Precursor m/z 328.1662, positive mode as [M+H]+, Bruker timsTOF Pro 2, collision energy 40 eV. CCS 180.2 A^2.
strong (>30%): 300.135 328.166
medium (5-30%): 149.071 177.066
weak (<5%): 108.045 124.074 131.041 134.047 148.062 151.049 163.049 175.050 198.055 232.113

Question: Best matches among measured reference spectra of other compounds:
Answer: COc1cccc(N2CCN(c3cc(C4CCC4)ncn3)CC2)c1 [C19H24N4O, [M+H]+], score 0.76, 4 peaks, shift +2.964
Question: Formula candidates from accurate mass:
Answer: C18H21N3O3 (+1.9 ppm), C9H26N7O2PS (-5.2 ppm), C16H18FN7 (-5.6 ppm), C13H27F2N3S2 (-7.7 ppm); 36 CHNOPSFCl formulas within 10 ppm
Question: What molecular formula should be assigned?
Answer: C18H21N3O3
Question: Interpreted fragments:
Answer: 300.135 C16H18N3O3+; 177.066 C9H9N2O2+; 149.071 C8H9N2O+; 134.047 C7H6N2O+
Question: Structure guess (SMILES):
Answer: c1c(OC)ccn2c(C(=O)N3CC4(CCC4)C4COCC43)cnc12
